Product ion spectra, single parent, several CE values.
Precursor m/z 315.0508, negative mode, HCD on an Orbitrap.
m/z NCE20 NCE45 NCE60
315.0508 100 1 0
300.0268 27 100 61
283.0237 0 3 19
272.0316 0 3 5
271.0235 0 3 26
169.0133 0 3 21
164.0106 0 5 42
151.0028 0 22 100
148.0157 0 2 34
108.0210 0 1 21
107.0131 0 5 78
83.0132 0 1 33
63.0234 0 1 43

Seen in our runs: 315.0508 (C16H11O7-) tops the low-energy scan, 151.0028 (C7H3O4-) tops the high-energy scan.
Adduct: [M-H]-
Fragments: 300.0268 C15H8O7-; 283.0237 C15H7O6-; 271.0235 C14H7O6-; 164.0106 C8H4O4-; 151.0028 C7H3O4-; 148.0157 C8H4O3-; 108.0210 C6H4O2-; 107.0131 C6H3O2-
Formula: C16H12O7
Np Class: Shikimates and Phenylpropanoids; Flavonoids; Flavonols
Name: Tamarixetin
Smiles: COc1ccc(-c2oc3cc(O)cc(O)c3c(=O)c2O)cc1O
Reported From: Ginkgo biloba, Chromolaena odorata, Tamarix senegalensis and others
